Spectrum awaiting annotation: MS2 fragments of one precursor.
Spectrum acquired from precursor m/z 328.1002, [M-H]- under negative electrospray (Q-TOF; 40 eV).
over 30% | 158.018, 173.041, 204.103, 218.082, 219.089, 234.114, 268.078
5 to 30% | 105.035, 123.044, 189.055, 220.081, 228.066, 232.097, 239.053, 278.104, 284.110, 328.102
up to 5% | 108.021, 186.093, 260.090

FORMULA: C15H17F2NO5
SMILES: COc1cc(C(=O)N2CCC(C(=O)O)CC2)ccc1OC(F)F
